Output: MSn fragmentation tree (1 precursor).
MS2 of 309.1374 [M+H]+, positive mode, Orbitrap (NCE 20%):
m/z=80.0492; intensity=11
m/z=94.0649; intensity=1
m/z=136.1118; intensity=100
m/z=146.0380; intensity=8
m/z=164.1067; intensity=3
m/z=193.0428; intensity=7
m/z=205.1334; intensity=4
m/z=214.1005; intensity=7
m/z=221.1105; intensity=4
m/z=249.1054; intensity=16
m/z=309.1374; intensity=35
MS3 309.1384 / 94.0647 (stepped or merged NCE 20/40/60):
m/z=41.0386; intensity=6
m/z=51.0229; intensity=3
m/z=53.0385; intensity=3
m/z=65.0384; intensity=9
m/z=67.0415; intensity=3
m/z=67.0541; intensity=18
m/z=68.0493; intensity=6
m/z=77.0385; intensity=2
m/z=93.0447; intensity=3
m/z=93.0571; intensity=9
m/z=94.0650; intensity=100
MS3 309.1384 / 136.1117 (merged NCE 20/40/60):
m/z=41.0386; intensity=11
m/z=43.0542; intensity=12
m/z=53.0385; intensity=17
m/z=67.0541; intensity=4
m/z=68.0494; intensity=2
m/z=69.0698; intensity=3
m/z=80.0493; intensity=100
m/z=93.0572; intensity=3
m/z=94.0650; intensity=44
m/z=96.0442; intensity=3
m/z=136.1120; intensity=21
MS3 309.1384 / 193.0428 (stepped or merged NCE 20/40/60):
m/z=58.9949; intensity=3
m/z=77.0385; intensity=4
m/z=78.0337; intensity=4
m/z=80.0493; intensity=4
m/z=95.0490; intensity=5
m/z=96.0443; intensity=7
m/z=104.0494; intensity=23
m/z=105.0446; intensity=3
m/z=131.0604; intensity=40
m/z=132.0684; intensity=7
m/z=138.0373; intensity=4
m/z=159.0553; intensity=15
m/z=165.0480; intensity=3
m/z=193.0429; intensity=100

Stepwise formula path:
C14H21N4O2S+, minus C8H13N3O2S gives C6H8N+
C14H21N4O2S+, minus C5H7N3O2S gives C9H14N+
C14H21N4O2S+, minus C5H12N2O gives C9H9N2OS+
FORMULA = C14H20N4O2S
SMILES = COCc1nnc(NC(=O)C(CC(C)C)n2cccc2)s1
